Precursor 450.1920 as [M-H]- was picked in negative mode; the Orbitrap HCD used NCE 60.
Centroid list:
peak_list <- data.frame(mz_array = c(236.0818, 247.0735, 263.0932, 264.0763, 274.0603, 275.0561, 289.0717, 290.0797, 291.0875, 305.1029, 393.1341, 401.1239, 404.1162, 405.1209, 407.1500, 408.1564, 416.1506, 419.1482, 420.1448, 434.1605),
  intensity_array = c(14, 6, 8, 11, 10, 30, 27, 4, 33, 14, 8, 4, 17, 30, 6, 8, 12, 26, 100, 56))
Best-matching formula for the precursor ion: C27H24N5O2-. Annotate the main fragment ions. 434.1605 C26H20N5O2-; 420.1448 C25H18N5O2-; 419.1482 C26H19N4O2-; 291.0875 C16H11N4O2-; 289.0717 C16H9N4O2-. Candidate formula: C27H25N5O2. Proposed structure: c1ccc(C(=O)Nc2ccc(C)c(Nc3ncnc4cc(OC)ccc34)c2)cc1C(C)(C)C#N.
